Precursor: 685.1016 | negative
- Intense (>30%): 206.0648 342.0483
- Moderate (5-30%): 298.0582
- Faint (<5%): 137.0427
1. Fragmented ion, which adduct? [2M-H]-
2. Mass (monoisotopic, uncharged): 343.0548
3. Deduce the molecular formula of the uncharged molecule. C14H17NO5S2
4. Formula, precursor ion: C28H33N2O10S4-
5. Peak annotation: 298.0582 C13H16NO3S2-; 206.0648 C11H12NOS-; 137.0427 C8H9S-
6. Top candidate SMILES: O=C(O)C1CS(=O)(=O)CCN1C(=O)c1csc2c1CCCC2
7. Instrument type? Bruker timsTOF Pro 2
8. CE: stepped 20/40/60 eV
9. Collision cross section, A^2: 241.4
